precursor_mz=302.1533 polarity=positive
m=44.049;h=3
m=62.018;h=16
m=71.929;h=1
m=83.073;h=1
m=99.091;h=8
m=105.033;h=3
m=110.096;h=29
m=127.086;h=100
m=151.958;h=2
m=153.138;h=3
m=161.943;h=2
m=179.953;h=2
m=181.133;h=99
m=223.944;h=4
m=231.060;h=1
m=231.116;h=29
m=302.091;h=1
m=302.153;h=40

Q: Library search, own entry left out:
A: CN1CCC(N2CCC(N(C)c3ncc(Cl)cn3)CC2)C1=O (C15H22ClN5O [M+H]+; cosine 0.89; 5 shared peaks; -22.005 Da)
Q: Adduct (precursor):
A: [M+H]+
Q: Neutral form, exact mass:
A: 301.1460
Q: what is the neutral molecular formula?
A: C13H23N3O3S
Q: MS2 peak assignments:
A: 231.116 C10H19N2O2S+; 181.133 C10H17N2O+; 127.086 C6H11N2O+; 110.096 C7H12N+; 99.091 C5H11N2+; 62.018 C2H6S+
Q: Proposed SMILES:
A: C1(S(=O)(=O)NC2CCN(C3CCN(C)C3=O)CC2)CC1
Q: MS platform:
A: Orbitrap ID-X
Q: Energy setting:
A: NCE 30%
